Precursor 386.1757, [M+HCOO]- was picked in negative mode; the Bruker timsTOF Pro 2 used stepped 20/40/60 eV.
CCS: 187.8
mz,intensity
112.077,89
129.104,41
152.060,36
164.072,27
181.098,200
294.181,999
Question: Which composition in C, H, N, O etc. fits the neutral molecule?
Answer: C16H27N3O3S
Question: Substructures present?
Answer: amide; thioether
Question: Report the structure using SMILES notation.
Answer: CCNC(=O)CN(CC)C(=O)C1CSCN1C(=O)C1CCCC1
